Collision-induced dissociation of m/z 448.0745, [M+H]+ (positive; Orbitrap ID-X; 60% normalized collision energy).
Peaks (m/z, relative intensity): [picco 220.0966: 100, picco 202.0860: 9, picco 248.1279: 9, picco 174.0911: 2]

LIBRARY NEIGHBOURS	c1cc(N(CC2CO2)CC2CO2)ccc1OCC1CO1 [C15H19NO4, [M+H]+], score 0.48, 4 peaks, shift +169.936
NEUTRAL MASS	447.0681
FORMULA	C21H22BrNO5
FRAGMENTS	248.1279 C14H18NO3+; 220.0966 C12H14NO3+; 202.0860 C12H12NO2+
SMILES	CCOC(=O)C1=C(CC)NC2=C(C(=O)CCC2)C1c1cc2c(cc1Br)OCO2
